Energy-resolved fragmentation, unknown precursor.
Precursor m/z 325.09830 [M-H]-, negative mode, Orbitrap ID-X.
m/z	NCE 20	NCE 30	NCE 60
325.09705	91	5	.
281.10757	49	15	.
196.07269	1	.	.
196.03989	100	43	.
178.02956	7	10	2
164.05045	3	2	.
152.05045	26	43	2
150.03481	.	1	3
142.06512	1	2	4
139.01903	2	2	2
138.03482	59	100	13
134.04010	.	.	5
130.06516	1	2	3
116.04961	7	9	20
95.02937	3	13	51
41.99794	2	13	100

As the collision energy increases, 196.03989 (C12H6NO2-) gives way to 41.99794 (CNO-) as the dominant ion.
Formula: C18H15FN2O3
Smiles: O=C(NC(Cc1c[nH]c2ccccc12)C(=O)O)c1ccc(F)cc1
